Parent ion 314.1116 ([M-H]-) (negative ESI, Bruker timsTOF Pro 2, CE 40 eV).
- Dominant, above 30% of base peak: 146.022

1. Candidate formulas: C9H17ClF3N7 (+0.9 ppm), C14H16F3N3O2 (-1.9 ppm), C16H20ClF2NO (-4.0 ppm), C9H14FN9O3 (-4.7 ppm), C16H17N3O4 (-9.6 ppm); 42 CHNOPSFCl formulas within 10 ppm
2. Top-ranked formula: C14H16F3N3O2
3. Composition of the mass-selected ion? C14H15F3N3O2-
4. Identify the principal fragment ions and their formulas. 146.022 C6H3F3N-
5. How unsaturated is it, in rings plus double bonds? 7
6. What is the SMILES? CCC(=O)N1CCC(NC(=O)c2ccncc2C(F)(F)F)C1
